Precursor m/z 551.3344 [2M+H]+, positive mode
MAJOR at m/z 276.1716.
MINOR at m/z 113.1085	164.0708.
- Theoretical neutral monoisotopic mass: 275.1634
- What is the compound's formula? C15H21N3O2
- Label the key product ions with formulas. 276.1716 C15H22N3O2+
- Which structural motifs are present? amide; primary amine; pyridine; pyrrolidine
- Which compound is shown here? rac-3-{2-[(1R,5S)-1-amino-3-azabicyclo[3.2.0]heptan-3-yl]-2-oxoethyl}-4,6-dimethyl-1,2-dihydropyridin-2-one
- 2D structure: Cc1cc(C)c(CC(=O)N2CC3CCC3(N)C2)c(=O)[nH]1
- MS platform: Bruker timsTOF Pro 2
- CE: 20 eV
- CCS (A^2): 215.7
